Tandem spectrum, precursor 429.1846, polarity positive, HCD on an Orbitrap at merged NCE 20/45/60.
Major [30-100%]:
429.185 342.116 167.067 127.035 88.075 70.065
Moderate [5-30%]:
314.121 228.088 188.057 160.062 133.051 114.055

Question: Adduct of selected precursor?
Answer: [M+H]+
Question: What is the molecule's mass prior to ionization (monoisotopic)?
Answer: 428.1772
Question: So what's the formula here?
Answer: C21H22F2N6O2
Question: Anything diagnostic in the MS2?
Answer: 70.065 = pyrrolinium (proline/pyrrolidine immonium)
Question: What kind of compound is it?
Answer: Pyrrolidines / Phenylpyrrolidines
Question: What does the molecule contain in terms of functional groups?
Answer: alcohol, urea, benzene ring, pyrrolidine, pyrazole, pyrimidine, aryl fluoride
Question: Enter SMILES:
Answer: O=C(Nc1cnn2ccc(N3CCCC3c3cc(F)ccc3F)nc12)N1CCC(O)C1
Question: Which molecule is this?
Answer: Larotrectinib
